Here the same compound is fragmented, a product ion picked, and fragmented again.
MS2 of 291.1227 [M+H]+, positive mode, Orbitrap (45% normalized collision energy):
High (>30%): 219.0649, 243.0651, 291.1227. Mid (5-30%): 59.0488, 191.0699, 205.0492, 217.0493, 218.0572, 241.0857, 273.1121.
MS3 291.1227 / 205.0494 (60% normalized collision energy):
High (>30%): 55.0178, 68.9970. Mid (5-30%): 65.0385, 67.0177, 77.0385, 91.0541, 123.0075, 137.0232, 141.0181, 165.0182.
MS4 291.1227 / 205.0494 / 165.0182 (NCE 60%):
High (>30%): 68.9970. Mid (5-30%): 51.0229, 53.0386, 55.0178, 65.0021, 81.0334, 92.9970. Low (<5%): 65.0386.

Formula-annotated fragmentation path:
C16H19O5+, minus C5H10O gives C11H9O4+, minus C3H4 gives C8H5O4+
1. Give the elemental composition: C16H18O5
2. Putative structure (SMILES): c1(=O)cc(C)oc2cc3c(c(OC)c12)CC(C(C)(C)O)O3
3. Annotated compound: 5-O-Methylvisamminol
